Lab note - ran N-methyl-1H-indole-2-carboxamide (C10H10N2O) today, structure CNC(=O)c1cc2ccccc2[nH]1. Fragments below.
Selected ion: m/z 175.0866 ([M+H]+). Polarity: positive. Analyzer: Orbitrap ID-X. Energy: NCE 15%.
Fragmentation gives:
118.0647 100 C8H8N+
144.0440 20 C9H6NO+
175.0863 15 C10H11N2O+
58.0284 9 C2H4NO+
